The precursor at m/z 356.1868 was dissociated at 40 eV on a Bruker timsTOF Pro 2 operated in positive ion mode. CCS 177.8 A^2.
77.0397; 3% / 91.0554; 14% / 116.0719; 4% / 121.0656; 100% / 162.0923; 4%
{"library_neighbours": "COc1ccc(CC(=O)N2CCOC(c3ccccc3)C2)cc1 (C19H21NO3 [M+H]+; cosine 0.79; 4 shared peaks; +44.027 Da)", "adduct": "[M+H]+", "candidate_formulas": "C18H26FNO5 (+0.1 ppm), C21H25NO4 (+3.3 ppm), C18H27ClFN3O (-8.9 ppm), C14H30NO7P (+10.0 ppm); 43 CHNOPSFCl formulas within 10 ppm", "formula": "C21H25NO4", "precursor_ion": "C21H26NO4+", "fragments": "162.0923 C10H12NO+, 121.0656 C8H9O+, 116.0719 C5H10NO2+, 91.0554 C7H7+, 77.0397 C6H5+", "diagnostic_ions": "91.0554 = benzyl/tropylium, 77.0397 = phenyl", "smiles": "COc1cccc(COC(C)C(=O)N2CCOc3ccc(C)cc3C2)c1"}
